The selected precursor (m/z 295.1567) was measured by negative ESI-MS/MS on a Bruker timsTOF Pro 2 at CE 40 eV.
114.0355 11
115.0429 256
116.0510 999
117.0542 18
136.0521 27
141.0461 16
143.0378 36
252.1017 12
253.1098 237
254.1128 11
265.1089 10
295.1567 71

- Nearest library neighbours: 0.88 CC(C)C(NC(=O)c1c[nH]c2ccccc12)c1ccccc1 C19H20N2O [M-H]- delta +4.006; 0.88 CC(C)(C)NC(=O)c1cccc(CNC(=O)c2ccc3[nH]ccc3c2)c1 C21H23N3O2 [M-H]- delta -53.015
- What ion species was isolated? [M-H]-
- Empirical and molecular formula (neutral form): C17H20N4O
- Precursor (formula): C17H19N4O-
- Annotate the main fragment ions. 253.1098 C14H13N4O-; 116.0510 C8H6N-; 115.0429 C8H5N-
- Which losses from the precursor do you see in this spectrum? C3H6 (propene) to 253.1098
- Structure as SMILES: Cc1nn(C(C)C)c(C)c1NC(=O)c1ccc2[nH]ccc2c1
